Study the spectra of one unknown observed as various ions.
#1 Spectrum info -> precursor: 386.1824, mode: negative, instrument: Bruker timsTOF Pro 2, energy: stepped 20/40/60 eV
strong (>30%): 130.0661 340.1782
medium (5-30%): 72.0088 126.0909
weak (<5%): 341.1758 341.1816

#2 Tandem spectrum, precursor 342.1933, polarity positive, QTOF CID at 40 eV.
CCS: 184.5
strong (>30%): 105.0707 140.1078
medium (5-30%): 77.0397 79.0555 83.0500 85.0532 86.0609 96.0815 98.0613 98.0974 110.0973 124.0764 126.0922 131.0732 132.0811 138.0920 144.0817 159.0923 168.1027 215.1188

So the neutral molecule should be 341.1842 from 386.1824 as [M+HCOO]-, 341.1860 from 342.1933 as [M+H]+.
1. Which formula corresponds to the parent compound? C18H23N5O2
2. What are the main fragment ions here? from the [M+H]+ precursor, 140.1078 C8H14NO+, 131.0732 C9H9N+, 126.0922 C7H12NO+, 105.0707 C8H9+, 85.0532 C2H5N4+
3. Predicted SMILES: Cc1ccccc1Cc1nnn(CC(=O)N2CCOCC2C2CC2)n1
